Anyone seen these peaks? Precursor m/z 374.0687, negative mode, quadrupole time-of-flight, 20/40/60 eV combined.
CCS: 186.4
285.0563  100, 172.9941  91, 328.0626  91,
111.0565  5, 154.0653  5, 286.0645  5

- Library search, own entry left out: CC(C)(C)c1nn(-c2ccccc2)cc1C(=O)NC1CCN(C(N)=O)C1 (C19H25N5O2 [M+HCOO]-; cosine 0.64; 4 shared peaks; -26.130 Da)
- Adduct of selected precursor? [M+HCOO]-
- Molecular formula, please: C14H17Cl2N3O2
- Which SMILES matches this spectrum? CC(C(=O)NC1CCN(C(N)=O)C1)c1ccc(Cl)c(Cl)c1
